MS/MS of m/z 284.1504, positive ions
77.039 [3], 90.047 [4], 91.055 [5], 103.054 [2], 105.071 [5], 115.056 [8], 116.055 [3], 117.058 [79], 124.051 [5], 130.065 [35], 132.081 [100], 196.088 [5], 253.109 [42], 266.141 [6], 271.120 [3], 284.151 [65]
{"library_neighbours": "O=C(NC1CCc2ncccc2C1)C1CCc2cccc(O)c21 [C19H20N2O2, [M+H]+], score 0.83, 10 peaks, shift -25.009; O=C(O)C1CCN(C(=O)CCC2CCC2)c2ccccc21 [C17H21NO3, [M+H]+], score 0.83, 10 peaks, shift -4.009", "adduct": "[M+H]+", "candidate_formulas": "C11H22FNO6 (0.0 ppm), C15H17N5O (-0.7 ppm), C15H25NS2 (+1.0 ppm), C12H18FN5O2 (-4.7 ppm); 16 CHNOPSFCl formulas within 10 ppm", "formula": "C15H17N5O", "precursor_ion": "C15H18N5O+", "rdbe": "10", "smiles": "C(=O)(NC)c1ccc(NCc2ccc3c(c2)CNC3)nn1", "instrument": "Bruker timsTOF Pro 2", "collision_energy": "20/40/60 eV combined", "ccs": "162.2"}
